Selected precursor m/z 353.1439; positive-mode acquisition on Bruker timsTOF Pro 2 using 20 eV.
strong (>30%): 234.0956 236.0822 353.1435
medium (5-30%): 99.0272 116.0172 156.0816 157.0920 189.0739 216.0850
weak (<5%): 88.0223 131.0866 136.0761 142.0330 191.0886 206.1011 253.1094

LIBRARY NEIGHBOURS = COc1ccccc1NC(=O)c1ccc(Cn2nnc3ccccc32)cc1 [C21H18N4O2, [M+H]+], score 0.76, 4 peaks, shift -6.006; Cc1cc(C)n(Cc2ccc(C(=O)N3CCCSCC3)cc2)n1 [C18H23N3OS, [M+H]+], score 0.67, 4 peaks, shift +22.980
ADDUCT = [M+H]+
FORMULA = C19H20N4OS
PRECURSOR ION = C19H21N4OS+
FRAGMENTS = 236.0822 C14H10N3O+; 234.0956 C13H16NOS+; 216.0850 C13H14NS+; 156.0816 C11H10N+; 99.0272 C5H7S+
SMILES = O=C(NC1CCSCC1)c1ccc(Cn2nnc3ccccc32)cc1
